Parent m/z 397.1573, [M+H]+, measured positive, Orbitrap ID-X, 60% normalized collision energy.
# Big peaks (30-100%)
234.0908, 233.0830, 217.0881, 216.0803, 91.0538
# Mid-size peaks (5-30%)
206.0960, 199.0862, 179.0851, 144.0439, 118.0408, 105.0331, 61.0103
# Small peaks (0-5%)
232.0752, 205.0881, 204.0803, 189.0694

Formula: C22H24N2O3S
Smiles: COC(=O)C(CCSC)NC(=O)c1cc2ccccc2n1Cc1ccccc1
